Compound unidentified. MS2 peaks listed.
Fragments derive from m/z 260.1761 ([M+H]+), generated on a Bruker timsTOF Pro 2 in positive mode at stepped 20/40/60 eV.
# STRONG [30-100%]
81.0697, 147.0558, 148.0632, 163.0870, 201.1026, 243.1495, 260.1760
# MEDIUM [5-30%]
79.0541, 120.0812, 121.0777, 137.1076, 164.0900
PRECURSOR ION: C15H22N3O+
FORMULA: C15H21N3O
NAME: rac-(1R,2R,4S,5S)-4-amino-N-[6-(propan-2-yl)pyridin-3-yl]bicyclo[3.1.0]hexane-2-carboxamide
SMILES: CC(C)c1ccc(NC(=O)C2CC(N)C3CC23)cn1
